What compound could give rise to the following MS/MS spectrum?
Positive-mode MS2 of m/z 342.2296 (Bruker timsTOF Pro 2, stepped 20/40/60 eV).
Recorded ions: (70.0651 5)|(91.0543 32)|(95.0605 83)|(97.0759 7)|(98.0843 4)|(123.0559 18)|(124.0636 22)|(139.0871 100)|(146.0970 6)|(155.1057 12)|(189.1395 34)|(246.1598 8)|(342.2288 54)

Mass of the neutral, [M+H]+ basis: 342.2296 - 1.0073 = 341.2223 Da
At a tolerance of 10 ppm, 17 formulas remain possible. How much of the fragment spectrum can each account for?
C16H28FN5O2 -1.1 ppm, 98%
C19H27N5O +2.2 ppm, 100%
C17H32N3O2P -2.6 ppm, 98%
C16H31N5OS -7.6 ppm, 98%
Scoring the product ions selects C19H27N5O (mass error +2.2 ppm, RDBE 9).
Identify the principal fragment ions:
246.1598 C14H20N3O+, loss of C5H8N2
189.1395 C12H17N2+, loss of C7H11N3O
155.1057 C7H13N3O+, loss of C12H15N2
139.0871 C7H11N2O+, loss of C12H17N3
123.0559 C6H7N2O+, loss of C13H21N3
95.0605 C5H7N2+, loss of C14H21N3O
91.0543 C7H7+, loss of C12H21N5O; benzyl/tropylium
Fragment-to-structure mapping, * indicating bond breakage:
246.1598 *N(C)C(=O)CN1CCN(Cc2ccccc2)CC1
189.1395 *CN1CCN(Cc2ccccc2)CC1
155.1057 *N1CCN(CC(=O)N(*)C)CC1
139.0871 *CN1CCN(CC(*)=O)CC1
Spectrum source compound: CN(Cc1cnn(C)c1)C(=O)CN1CCN(Cc2ccccc2)CC1, C19H27N5O.
